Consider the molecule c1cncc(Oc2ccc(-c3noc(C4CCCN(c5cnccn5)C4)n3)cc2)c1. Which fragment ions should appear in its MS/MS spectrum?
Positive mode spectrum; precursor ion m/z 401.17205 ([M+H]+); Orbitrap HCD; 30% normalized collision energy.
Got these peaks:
idx	mz	Relative intensity
1	162.10271	1.00
2	190.09766	0.65
3	108.05569	0.06
4	212.08221	0.03
5	401.17197	0.03
6	172.08714	0.03
7	134.07143	0.02
8	94.06518	0.02
